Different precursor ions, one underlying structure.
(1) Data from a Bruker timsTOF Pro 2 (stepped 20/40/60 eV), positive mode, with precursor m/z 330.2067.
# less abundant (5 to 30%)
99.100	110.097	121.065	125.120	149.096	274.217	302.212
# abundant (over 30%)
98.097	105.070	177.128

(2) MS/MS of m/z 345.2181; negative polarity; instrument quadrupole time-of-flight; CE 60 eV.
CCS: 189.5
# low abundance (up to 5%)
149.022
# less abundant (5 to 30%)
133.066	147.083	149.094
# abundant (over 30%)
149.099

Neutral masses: 346.2260 from 330.2067 as [M+H-NH3]+, 346.2254 from 345.2181 as [M-H]-.
FORMULA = C20H30N2O3
FRAGMENTS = from the [M-H]- precursor, 149.099 C10H13O-, 147.083 C10H11O-, 133.066 C9H9O-
SMILES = Cc1ccc(C(C)C)c(OC(C)C(=O)N2CCC(C)CC2C(N)=O)c1
NAME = 4-methyl-1-{2-[5-methyl-2-(propan-2-yl)phenoxy]propanoyl}piperidine-2-carboxamide
